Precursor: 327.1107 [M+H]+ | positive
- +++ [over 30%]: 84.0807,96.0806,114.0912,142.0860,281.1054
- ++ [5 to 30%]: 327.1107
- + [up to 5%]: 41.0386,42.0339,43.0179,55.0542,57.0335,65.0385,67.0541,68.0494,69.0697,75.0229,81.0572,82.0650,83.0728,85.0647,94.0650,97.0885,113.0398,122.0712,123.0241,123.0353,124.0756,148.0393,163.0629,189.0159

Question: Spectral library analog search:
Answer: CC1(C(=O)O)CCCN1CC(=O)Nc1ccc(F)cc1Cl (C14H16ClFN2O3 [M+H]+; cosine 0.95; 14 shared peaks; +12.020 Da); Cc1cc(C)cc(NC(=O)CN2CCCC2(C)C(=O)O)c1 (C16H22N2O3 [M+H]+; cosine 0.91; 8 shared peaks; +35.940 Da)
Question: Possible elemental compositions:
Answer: C15H19ClN2O4 (+0.3 ppm), C14H19N2O5P (+0.8 ppm), C8H19ClN8O2S (-1.8 ppm), C16H14F4N2O (-2.5 ppm), C11H20F2N4OS2 (-3.8 ppm); 30 CHNOPSFCl formulas within 5 ppm
Question: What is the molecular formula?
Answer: C15H19ClN2O4
Question: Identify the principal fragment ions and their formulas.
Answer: 281.1054 C14H18ClN2O2+, 148.0393 C8H6NO2+, 142.0860 C7H12NO2+, 114.0912 C6H12NO+, 97.0885 C6H11N+, 96.0806 C6H10N+, 84.0807 C5H10N+, 42.0339 C2H4N+
Question: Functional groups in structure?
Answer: carboxylic acid; amide; methoxy; tertiary amine; benzene ring; pyrrolidine; aryl chloride
Question: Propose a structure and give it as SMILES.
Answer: O=C(CN1CCCC1(C)C(=O)O)Nc1ccc(OC)c(Cl)c1
Question: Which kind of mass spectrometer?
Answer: Orbitrap ID-X, MSn scans merged into one pseudo-MS2
Question: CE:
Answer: merged NCE 20/30/40/60
